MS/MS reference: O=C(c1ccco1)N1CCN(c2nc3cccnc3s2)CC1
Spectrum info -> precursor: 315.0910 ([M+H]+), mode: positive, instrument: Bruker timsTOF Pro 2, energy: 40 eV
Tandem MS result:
MZ: 95.0130, 138.0553, 151.0329, 164.0710, 178.0439, 315.0918
Rel. Int.: 100, 6, 5, 58, 14, 11
annotation: C5H3O2+, C7H8NO2+, -, C9H10NO2+, C8H8N3S+, C15H15N4O2S+
